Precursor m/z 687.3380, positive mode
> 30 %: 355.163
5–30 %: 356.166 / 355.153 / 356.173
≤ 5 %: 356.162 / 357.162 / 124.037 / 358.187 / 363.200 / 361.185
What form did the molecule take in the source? [2M+Na]+. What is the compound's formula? C18H24N2O4. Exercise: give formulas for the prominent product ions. 355.163 C18H24N2NaO4+. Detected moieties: amide; alcohol; carbamate; benzene ring; piperidine. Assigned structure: CC1CC(CO)CCN1C(=O)Cc1ccc(N2CCOC2=O)cc1. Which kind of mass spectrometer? Bruker timsTOF Pro 2. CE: stepped 20/40/60 eV. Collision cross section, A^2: 250.5.
